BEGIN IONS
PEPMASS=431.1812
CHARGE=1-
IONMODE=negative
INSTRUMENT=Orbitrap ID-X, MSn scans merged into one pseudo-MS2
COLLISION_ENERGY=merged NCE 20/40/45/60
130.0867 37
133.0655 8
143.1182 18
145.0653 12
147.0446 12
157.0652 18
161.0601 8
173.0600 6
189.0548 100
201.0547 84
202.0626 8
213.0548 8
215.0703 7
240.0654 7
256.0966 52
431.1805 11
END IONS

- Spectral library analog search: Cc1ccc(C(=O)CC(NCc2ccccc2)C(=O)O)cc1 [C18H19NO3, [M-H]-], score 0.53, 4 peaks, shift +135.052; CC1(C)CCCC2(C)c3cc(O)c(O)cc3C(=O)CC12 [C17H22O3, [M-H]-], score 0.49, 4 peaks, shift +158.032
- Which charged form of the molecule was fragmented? [M-H]-
- Empirical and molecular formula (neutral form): C22H28N2O7
- Peak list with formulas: 256.0966 C15H14NO3-; 201.0547 C12H9O3-; 189.0548 C11H9O3-; 143.1182 C7H15N2O-; 130.0867 C6H12NO2-
- Structure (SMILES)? C(CC(C)C)(NC(=O)CNC(=O)CCc1c(C)c2ccc(O)c(C)c2oc1=O)C(=O)O
- Exam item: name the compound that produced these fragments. EiM07-28458
